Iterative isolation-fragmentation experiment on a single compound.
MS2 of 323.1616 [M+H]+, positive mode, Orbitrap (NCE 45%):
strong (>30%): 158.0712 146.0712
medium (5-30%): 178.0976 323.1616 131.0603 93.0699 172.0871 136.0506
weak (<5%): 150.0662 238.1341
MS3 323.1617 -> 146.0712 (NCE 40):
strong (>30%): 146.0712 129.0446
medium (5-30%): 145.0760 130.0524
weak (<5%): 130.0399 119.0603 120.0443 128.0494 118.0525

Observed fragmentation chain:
C17H19N6O+ -(C9H11N3O)-> C8H8N3+
What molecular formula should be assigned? C17H18N6O
Structure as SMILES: O=c1[nH]nc(C2C(C3CC3)CCN2c2ncnc3ccccc23)[nH]1
